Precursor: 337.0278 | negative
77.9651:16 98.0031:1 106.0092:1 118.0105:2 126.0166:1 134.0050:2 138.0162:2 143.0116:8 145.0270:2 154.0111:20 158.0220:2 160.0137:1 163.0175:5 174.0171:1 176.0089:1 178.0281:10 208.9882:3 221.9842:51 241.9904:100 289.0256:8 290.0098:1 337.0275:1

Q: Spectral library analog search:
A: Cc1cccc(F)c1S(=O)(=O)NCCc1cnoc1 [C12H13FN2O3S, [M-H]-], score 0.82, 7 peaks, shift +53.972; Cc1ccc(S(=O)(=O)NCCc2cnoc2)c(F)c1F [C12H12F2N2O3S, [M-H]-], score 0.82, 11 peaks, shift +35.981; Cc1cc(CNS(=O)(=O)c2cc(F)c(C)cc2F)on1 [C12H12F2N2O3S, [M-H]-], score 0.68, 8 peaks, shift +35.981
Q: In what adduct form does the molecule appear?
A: [M-H]-
Q: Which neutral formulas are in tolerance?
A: C12H10F4N2O3S (+0.7 ppm), C16H12ClFO5 (-1.9 ppm), C11H16Cl2N4O2S (-6.0 ppm), C10H14ClF3O7 (-8.7 ppm); 128 CHNOPSFCl formulas within 10 ppm
Q: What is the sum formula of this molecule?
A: C12H10F4N2O3S
Q: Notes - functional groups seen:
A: sulfonamide; benzene ring; trifluoromethyl; aryl fluoride
Q: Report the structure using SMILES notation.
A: O=S(=O)(NCCc1cnoc1)c1cc(C(F)(F)F)ccc1F
Q: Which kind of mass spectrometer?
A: Bruker timsTOF Pro 2
Q: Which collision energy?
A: stepped 20/40/60 eV
Q: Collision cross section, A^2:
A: 165.1
